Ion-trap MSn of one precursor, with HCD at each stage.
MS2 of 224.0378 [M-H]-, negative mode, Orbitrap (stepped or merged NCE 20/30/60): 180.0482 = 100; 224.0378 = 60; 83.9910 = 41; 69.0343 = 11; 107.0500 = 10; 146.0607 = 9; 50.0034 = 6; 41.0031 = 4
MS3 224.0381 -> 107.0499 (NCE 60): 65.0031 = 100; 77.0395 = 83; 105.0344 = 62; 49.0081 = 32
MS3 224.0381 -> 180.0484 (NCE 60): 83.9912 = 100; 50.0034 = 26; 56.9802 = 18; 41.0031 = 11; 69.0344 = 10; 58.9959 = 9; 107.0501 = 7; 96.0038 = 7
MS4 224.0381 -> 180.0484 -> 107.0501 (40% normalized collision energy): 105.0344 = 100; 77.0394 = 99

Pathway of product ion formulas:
C10H10NO3S- -(CO2)-> C9H10NOS-
Which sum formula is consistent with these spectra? C10H11NO3S. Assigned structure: O=C(O)CN1C(=O)CCCc2sccc21.
